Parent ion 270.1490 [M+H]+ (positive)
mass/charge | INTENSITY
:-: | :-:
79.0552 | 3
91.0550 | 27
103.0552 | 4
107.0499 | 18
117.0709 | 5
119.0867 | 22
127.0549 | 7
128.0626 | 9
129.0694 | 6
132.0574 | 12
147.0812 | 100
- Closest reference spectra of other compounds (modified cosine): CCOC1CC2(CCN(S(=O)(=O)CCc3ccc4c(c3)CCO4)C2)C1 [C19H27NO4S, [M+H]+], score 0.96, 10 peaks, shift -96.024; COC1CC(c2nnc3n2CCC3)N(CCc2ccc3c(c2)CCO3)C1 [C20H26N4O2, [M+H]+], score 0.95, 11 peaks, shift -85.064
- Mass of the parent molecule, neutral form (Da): 269.1416
- Neutral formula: C17H19NO2
- Which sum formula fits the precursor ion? C17H20NO2+
- Give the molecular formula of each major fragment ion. 147.0812 C10H11O+; 119.0867 C9H11+; 91.0550 C7H7+
- What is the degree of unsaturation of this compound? 9
- Which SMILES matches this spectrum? C(O)c1cccc(NCCc2ccc3c(c2)CCO3)c1
- MS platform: Bruker timsTOF Pro 2
- Collision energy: 40 eV
- Collision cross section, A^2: 167.7
